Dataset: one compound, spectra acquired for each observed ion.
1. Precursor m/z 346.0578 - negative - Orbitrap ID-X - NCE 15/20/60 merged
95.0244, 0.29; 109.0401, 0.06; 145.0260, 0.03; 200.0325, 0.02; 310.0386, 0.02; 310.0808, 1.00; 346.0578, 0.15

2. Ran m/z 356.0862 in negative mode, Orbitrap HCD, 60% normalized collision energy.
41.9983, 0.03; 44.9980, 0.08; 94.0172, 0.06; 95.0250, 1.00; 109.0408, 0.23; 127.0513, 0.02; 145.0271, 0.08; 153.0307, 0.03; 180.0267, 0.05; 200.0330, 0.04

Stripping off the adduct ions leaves 311.0884 from 346.0578 as [M+Cl]-, 311.0880 from 356.0862 as [M+HCOO]-.
Formula: C14H12F3N3O2
Fragments: from the [M+Cl]- precursor, 310.0808 C14H11F3N3O2-; 109.0401 C5H5N2O-
Smiles: COc1ncc(C(=O)NCc2ccc(C(F)(F)F)cc2)cn1
Name: 2-METHOXY-N-{[4-(TRIFLUOROMETHYL)PHENYL]METHYL}PYRIMIDINE-5-CARBOXAMIDE
